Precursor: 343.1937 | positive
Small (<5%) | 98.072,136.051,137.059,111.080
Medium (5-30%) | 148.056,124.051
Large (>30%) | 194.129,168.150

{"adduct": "[M+H]+", "neutral_mass": "342.1856", "formula": "C19H23FN4O", "precursor_ion": "C19H24FN4O+", "fragments": "194.129 C10H16N3O+, 168.150 C9H18N3+, 148.056 C9H7FN+, 124.051 C5H6N3O+, 98.072 C4H8N3+", "smiles": "CC(C)CCc1cc(NC(=O)Cc2c[nH]c3ccc(F)cc23)n(C)n1", "instrument": "Bruker timsTOF Pro 2", "collision_energy": "40 eV", "ccs": "188.0"}
